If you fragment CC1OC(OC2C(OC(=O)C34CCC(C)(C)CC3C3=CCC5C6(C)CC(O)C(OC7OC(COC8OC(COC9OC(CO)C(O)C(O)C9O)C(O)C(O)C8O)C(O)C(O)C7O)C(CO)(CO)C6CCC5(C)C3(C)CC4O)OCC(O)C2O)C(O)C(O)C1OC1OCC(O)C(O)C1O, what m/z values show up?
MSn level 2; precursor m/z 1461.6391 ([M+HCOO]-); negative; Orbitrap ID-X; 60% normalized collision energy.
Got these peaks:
M/Z:
59.0136 71.0137 73.0293 85.0294 87.0087 89.0243 101.0244 113.0245 119.0351 131.0351 161.0456 221.0670
I(rel):
0.26 1.00 0.39 0.33 0.26 0.57 1.00 0.47 0.25 0.36 0.43 0.39
ann:
[C2H3O2-] [C3H3O2-] [C3H5O2-] [C4H5O2-] [C3H3O3-] [C3H5O3-] [C4H5O3-] [C5H5O3-] [C4H7O4-] [C5H7O4-] [C6H9O5-] [C8H13O7-]
